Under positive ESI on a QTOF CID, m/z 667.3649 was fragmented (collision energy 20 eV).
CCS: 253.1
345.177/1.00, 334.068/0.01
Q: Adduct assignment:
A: [2M+Na]+
Q: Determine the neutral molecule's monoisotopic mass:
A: 322.1868
Q: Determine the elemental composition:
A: C15H25F3N2O2
